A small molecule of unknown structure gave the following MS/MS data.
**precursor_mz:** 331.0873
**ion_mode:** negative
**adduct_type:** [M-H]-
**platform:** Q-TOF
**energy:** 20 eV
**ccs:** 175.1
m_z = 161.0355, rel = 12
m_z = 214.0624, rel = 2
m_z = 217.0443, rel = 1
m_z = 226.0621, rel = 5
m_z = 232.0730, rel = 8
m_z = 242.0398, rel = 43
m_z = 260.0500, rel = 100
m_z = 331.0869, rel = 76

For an [M-H]- ion, the uncharged species has mass 331.0873 + 1.0073 = 332.0946 Da.
Taking C15H16N4O3S from the 78 candidates at 10 ppm (+0.8 ppm error, RDBE 10).
Key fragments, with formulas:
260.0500 C12H10N3O2S-, loss of C3H5NO
242.0398 C12H8N3OS-, loss of C3H7NO2
232.0730 C11H10N3O3-, loss of C4H5NS
161.0355 C8H5N2O2-, loss of C7H10N2OS
Conclusion: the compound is Cc1nc(C(=O)Nc2ccccc2C(=O)NCCC(N)=O)cs1, formula C15H16N4O3S.
